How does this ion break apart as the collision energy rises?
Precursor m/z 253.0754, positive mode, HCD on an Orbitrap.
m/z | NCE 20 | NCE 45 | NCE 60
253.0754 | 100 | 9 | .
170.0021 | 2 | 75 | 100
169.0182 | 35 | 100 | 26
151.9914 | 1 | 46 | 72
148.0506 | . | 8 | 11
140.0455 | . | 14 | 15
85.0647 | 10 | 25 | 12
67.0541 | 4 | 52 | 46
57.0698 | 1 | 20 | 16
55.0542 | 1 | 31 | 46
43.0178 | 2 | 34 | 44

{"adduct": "[M+H]+", "formula": "C10H12N4O2S", "smiles": "O=c1[nH]c(=S)n(CC2CCCO2)c2nc[nH]c12"}
